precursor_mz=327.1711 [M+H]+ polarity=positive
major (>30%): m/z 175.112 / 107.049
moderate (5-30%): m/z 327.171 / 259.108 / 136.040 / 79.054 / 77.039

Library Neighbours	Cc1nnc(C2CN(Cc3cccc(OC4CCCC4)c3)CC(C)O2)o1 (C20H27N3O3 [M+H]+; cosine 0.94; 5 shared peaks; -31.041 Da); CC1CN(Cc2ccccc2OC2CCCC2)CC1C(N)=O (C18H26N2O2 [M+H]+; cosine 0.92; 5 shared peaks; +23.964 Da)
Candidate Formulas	C19H22N2O3 (+2.4 ppm), C17H24F2N2S (+3.1 ppm), C9H20F2N8O3 (+3.6 ppm); 40 CHNOPSFCl formulas within 10 ppm
Formula	C19H22N2O3
Fragments	259.108 C14H15N2O3+; 175.112 C12H15O+; 136.040 C7H6NO2+; 107.049 C7H7O+; 77.039 C6H5+
Diagnostic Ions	77.039 = phenyl
Groups	amide, benzene ring, pyridine
Smiles	Cc1cc(=O)c(C(=O)NCc2cccc(OC3CCCC3)c2)c[nH]1
Instrument	Bruker timsTOF Pro 2
Collision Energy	20/40/60 eV combined
Ccs	192.5
